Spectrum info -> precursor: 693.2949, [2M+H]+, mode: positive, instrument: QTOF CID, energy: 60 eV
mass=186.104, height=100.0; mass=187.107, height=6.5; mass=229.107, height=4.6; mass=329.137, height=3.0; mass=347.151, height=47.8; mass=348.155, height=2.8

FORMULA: C20H18N4O2
FRAGMENTS: 347.151 C20H19N4O2+, 229.107 C12H13N4O+, 186.104 C11H12N3+
SMILES: Cn1c(CCNC(=O)c2cc3ccccc3o2)nnc1-c1ccccc1
